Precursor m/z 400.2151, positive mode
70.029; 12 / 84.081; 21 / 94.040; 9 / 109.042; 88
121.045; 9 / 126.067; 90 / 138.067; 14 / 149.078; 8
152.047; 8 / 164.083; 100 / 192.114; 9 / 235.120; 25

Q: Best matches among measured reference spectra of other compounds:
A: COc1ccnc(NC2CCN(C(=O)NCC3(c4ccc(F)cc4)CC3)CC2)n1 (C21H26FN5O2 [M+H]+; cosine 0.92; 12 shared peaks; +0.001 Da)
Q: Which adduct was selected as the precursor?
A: [M+H]+
Q: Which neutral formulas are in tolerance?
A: C21H26FN5O2 (+1.9 ppm), C17H34FNO6S (-3.2 ppm), C13H31ClFN9S (-4.4 ppm), C26H26FN3 (-8.1 ppm); 60 CHNOPSFCl formulas within 10 ppm
Q: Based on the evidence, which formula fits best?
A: C21H26FN5O2
Q: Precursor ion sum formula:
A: C21H27FN5O2+
Q: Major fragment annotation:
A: 235.120 C11H15N4O2+, 149.078 C10H10F+, 121.045 C8H6F+, 94.040 C4H4N3+, 84.081 C5H10N+, 70.029 C3H4NO+
Q: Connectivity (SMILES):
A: COc1ccnc(NC2CCN(C(=O)NCC3(c4cccc(F)c4)CC3)CC2)n1
Q: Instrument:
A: Bruker timsTOF Pro 2
Q: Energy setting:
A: 60 eV
Q: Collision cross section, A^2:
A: 186.2
